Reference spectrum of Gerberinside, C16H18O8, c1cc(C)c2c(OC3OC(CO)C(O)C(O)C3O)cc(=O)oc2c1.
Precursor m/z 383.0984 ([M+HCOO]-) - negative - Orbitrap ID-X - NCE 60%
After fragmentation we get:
mz,intensity,formula
44.998,23,CHO2-
131.050,93,C9H7O-
175.040,100,C10H7O3-
